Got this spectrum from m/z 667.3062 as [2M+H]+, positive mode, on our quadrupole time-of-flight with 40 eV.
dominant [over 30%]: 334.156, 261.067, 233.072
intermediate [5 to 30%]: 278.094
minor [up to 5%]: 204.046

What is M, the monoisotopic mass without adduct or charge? 333.1489. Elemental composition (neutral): C17H20FN3O3. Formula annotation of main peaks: 334.156 C17H21FN3O3+, 278.094 C13H13FN3O3+, 261.067 C13H10FN2O3+, 233.072 C12H10FN2O2+, 204.046 C11H7FNO2+. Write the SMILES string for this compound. Cc1cc(F)cc2c(=O)c(C(=O)NCC(=O)NC(C)(C)C)c[nH]c12.
